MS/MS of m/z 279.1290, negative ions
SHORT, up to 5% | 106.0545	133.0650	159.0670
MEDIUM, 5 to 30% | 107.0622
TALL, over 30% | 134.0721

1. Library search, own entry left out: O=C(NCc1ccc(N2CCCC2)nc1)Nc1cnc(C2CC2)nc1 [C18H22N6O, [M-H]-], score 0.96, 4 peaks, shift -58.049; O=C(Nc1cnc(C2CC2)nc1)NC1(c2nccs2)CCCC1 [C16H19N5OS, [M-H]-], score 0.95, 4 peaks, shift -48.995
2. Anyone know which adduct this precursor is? [M-H]-
3. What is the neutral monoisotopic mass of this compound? 280.1358
4. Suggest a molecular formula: C13H20N4OS
5. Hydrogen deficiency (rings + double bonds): 6
6. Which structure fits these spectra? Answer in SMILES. CCC(CSC)NC(=O)Nc1cnc(C2CC2)nc1
7. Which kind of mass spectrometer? Bruker timsTOF Pro 2
8. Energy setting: 40 eV
9. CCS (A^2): 173.3
